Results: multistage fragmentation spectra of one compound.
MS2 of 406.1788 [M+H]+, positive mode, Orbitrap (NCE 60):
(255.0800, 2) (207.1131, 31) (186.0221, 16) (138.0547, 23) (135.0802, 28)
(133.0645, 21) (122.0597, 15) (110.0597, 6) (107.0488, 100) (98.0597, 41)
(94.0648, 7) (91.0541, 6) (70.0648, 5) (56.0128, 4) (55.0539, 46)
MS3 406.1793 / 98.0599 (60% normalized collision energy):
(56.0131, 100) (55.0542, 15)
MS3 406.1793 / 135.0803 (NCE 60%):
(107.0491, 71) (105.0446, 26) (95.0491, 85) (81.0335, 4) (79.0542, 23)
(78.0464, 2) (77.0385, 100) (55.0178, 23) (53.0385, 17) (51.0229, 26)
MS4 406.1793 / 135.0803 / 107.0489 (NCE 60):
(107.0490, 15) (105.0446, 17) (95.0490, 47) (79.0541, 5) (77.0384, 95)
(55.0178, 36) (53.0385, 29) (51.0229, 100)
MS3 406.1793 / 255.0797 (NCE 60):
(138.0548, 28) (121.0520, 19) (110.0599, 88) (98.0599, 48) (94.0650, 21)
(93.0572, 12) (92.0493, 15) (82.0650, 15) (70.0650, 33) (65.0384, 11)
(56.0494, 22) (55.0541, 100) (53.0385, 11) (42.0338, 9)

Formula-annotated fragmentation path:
C20H28N3O4S+, minus C15H20N2O3S gives C5H8NO+
C20H28N3O4S+, minus C11H17N3O3S gives C9H11O+, minus C2H4 gives C7H7O+
C20H28N3O4S+, minus C9H13NO gives C11H15N2O3S+
Question: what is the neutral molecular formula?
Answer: C20H27N3O4S
Question: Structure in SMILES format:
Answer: CCOc1ccc(CNS(=O)(=O)c2cc(C(=O)N3CCCC3)n(C)c2C)cc1
Question: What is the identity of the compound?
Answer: N-[(4-ETHOXYPHENYL)METHYL]-1,2-DIMETHYL-5-(PYRROLIDINE-1-CARBONYL)-1H-PYRROLE-3-SULFONAMIDE
